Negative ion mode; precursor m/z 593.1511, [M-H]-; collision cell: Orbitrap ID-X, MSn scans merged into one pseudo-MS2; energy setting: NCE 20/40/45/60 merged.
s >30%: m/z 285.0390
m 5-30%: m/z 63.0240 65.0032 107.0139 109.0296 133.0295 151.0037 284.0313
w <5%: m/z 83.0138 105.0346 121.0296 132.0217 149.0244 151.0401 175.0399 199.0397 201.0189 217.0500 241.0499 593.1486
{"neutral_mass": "594.1585", "precursor_ion": "C27H29O15-", "diagnostic_ions": "151.0037 = flavonoid A-ring RDA ion (1,3A-)", "formula": "C27H30O15", "class": "Phenylpropanoids and polyketides > Flavonoids > Flavonoid glycosides", "np_class": "Shikimates and Phenylpropanoids / Flavonoids / Flavones", "smiles": "CC1OC(OCC2OC(Oc3cc(O)c4c(=O)cc(-c5ccc(O)c(O)c5)oc4c3)C(O)C(O)C2O)C(O)C(O)C1O", "name": "Luteolin 7-rutinoside"}
